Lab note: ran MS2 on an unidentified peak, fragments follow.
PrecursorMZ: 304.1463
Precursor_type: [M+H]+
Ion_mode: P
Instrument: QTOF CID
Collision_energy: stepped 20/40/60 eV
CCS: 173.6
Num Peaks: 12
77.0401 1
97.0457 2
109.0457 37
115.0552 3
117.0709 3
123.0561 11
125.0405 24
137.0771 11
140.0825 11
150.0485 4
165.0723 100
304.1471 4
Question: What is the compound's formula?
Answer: C16H18FN3O2
Question: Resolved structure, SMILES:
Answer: O=C(CCn1cccn1)NC1CCCOc2cc(F)ccc21
